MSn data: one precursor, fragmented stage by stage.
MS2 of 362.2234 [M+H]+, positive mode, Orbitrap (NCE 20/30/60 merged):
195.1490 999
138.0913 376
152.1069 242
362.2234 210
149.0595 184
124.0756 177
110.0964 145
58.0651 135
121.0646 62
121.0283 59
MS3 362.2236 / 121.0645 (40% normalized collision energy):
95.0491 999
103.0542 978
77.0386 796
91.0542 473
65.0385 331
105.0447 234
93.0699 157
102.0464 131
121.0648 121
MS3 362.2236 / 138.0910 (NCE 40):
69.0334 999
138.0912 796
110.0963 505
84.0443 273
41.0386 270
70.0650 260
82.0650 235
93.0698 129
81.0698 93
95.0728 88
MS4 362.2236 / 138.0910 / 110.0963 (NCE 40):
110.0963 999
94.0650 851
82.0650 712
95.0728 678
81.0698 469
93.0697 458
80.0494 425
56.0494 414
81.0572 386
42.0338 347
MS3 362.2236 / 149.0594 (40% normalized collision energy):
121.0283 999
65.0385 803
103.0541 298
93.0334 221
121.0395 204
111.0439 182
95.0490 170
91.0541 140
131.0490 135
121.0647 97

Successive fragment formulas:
C20H29FN3O2+, minus C12H20FN3O gives C8H9O+
C20H29FN3O2+, minus C12H17FN2O gives C8H12NO+, minus CO gives C7H12N+
FORMULA: C20H28FN3O2
SMILES: CC(C(=O)N(C)Cc1cccc(F)c1)N1CCC(N2CCCC2=O)CC1
